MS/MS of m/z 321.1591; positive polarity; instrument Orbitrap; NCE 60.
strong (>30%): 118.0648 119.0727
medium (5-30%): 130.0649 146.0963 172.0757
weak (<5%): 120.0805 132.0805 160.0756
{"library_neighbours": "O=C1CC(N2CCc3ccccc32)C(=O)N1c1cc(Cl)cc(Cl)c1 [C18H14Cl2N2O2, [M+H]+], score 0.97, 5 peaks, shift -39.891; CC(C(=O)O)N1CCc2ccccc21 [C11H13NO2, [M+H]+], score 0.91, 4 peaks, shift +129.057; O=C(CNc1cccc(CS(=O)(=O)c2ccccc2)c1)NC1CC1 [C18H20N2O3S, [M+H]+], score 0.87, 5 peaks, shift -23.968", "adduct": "[M+H]+", "candidate_formulas": "C12H21F5N2O2 (-1.5 ppm), C20H20N2O2 (-2.0 ppm), C13H25FN4S2 (+4.2 ppm); 17 CHNOPSFCl formulas within 5 ppm", "formula": "C20H20N2O2", "precursor_ion": "C20H21N2O2+", "groups": "imide, aniline nitrogen, benzene ring", "smiles": "CCc1ccccc1N1C(=O)CC(N2CCc3ccccc32)C1=O"}
